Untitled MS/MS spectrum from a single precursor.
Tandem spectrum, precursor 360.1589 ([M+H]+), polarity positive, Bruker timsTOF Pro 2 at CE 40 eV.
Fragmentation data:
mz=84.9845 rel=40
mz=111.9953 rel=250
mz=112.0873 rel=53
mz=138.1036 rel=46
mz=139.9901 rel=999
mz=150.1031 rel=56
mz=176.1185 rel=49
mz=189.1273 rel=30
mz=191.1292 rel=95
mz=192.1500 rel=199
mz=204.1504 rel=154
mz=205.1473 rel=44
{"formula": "C18H22ClN5O", "smiles": "CC(C)c1n[nH]c(C2CN(C(=O)c3ccncc3Cl)CC2C2CC2)n1", "name": "3-chloro-4-[(3R,4R)-3-cyclopropyl-4-[3-(propan-2-yl)-1H-1,2,4-triazol-5-yl]pyrrolidine-1-carbonyl]pyridine"}
